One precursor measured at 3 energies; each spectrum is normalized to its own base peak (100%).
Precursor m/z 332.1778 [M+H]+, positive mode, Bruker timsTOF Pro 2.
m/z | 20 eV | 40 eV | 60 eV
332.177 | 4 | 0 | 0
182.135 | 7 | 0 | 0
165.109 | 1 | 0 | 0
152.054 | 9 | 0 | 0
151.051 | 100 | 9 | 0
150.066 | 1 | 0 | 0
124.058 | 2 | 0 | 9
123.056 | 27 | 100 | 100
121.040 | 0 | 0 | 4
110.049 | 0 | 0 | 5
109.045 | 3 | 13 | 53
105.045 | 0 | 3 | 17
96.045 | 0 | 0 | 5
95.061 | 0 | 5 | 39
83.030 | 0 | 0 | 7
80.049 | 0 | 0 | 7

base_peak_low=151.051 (C7H7N2O2+); base_peak_high=123.056 (C6H7N2O+)
Fragments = 151.051 C7H7N2O2+, 123.056 C6H7N2O+, 109.045 C7H6F+, 105.045 C6H5N2+, 95.061 C5H7N2+
Formula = C18H22FN3O2
Smiles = c1cc(C)nn(CC(=O)NC(Cc2ccc(F)cc2)C(C)C)c1=O
